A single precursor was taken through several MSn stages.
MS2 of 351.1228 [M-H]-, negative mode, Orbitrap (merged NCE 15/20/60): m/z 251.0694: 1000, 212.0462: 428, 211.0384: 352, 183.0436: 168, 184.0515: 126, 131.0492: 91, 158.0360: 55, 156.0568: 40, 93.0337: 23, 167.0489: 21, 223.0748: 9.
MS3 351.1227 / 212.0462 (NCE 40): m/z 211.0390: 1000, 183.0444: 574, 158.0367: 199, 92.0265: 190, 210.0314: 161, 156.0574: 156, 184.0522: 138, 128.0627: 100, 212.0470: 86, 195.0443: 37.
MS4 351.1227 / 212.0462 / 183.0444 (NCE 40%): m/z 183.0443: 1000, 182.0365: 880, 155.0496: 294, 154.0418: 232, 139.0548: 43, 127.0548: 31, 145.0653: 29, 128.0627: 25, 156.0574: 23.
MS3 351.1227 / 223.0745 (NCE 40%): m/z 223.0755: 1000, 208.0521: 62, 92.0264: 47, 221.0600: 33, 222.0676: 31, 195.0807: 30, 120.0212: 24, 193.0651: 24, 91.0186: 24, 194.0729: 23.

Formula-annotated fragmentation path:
C21H19O5-, minus C8H11O2 gives C13H8O3-, minus CHO gives C12H7O2-
1. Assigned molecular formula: C21H20O5
2. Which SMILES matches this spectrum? c1cc(C(=O)c2ccc(OCC#C)cc2)ccc1OCCCCC(=O)O
